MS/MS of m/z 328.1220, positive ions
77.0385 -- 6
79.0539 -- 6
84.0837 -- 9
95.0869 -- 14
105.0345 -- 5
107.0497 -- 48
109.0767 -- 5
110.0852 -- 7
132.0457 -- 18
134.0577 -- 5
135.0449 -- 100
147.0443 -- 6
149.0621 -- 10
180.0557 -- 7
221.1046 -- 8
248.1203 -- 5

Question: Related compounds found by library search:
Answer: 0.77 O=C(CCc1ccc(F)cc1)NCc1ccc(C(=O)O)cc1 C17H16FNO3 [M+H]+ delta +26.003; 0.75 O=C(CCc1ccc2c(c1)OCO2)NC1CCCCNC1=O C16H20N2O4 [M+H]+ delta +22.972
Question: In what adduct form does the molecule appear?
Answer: [M+H]+
Question: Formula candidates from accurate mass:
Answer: C15H21NO5S (+2.1 ppm), C10H19ClF5N3O (+3.2 ppm), C11H20F2N3O4P (-3.7 ppm), C21H14FN3 (-7.5 ppm); 49 CHNOPSFCl formulas within 10 ppm
Question: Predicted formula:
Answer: C15H21NO5S
Question: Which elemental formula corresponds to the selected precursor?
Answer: C15H22NO5S+
Question: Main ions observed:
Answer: 149.0621 C6H13O2S+, 135.0449 C8H7O2+, 107.0497 C7H7O+, 105.0345 C7H5O+, 79.0539 C6H7+, 77.0385 C6H5+
Question: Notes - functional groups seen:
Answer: carboxylic acid, sulfonamide, benzene ring
Question: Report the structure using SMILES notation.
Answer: O=C(O)c1ccc(CNS(=O)(=O)CCC2CCOCC2)cc1
Question: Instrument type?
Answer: Bruker timsTOF Pro 2
Question: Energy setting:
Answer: 40 eV
Question: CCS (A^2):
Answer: 176.9
